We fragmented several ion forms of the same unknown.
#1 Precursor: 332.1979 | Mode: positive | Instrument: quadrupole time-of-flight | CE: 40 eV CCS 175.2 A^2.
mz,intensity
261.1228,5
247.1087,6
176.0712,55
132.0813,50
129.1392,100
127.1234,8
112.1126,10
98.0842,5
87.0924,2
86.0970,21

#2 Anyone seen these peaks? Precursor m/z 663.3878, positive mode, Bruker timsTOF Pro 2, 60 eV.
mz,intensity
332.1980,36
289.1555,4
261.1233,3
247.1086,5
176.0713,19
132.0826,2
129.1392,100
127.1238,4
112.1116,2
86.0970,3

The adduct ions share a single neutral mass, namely 331.1906 from 332.1979 as [M+H]+; 331.1903 from 663.3878 as [2M+H]+.
1. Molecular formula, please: C18H25N3O3
2. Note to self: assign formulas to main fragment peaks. from the [2M+H]+ precursor, 332.1980 C18H26N3O3+, 289.1555 C16H21N2O3+, 247.1086 C13H15N2O3+, 176.0713 C10H10NO2+, 129.1392 C7H17N2+
3. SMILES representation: CCC1CN(C)CCN1C(=O)Cc1ccc(N2CCOC2=O)cc1
